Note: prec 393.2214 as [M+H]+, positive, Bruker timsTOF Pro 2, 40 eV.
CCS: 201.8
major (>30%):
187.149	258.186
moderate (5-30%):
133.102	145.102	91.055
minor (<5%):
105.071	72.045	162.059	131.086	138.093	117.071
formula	C21H32N2O3S
smiles	CC(C)c1ccc(C2(C(=O)NCCN3CCS(=O)(=O)CC3)CCCC2)cc1
